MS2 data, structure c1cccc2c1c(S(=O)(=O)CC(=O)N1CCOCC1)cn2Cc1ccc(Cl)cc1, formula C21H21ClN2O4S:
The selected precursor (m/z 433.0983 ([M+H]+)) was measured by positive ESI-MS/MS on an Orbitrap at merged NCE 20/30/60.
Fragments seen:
- +++ (over 30%): 125.015 [C7H6Cl+] 241.066
- ++ (5 to 30%): 88.076 [C4H10NO+] 192.033 [C6H10NO4S+] 240.058 [C15H11ClN+] 254.073 369.137 433.099 [C21H22ClN2O4S+]
- + (up to 5%): 100.075 [C5H10NO+] 114.055 [C5H8NO2+] 130.065 [C9H8N+]
